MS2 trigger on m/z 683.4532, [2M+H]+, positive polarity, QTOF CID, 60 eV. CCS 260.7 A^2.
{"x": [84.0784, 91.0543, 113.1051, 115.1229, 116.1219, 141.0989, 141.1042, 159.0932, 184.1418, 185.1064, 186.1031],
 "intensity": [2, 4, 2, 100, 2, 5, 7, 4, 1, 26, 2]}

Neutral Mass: 341.2216
Formula: C19H27N5O
Fragments: 159.0932 C10H11N2+; 141.1042 C7H13N2O+; 115.1229 C6H15N2+; 91.0543 C7H7+
Smiles: CCN1CCN(C(=O)NC(C)c2cnn(Cc3ccccc3)c2)CC1
Name: N-[1-(1-benzyl-1H-pyrazol-4-yl)ethyl]-4-ethylpiperazine-1-carboxamide
